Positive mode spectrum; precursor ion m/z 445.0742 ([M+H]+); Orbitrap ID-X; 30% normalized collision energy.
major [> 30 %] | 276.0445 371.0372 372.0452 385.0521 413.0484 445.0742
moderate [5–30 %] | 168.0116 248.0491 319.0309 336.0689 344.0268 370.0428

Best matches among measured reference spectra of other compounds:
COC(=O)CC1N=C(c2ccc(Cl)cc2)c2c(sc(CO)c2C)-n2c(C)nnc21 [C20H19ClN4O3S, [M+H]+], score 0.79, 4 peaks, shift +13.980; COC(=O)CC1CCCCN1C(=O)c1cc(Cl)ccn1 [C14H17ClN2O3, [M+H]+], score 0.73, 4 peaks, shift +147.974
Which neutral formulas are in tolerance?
C11H21F4N4O4PS2 (-2.0 ppm), C17H11F2N8O3P (+2.1 ppm), C20H17ClN4O4S (+2.3 ppm); 188 CHNOPSFCl formulas within 5 ppm
What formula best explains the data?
C20H17ClN4O4S
Proposed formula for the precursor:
C20H18ClN4O4S+
What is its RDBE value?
14
What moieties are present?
carboxylic acid, ester, methoxy, benzene ring, thiophene, aryl chloride
Which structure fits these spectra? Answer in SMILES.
COC(=O)CC1N=C(c2ccc(Cl)cc2)c2c(sc(C(=O)O)c2C)-n2c(C)nnc21
Identify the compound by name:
PROTAC BET-binding moiety 2
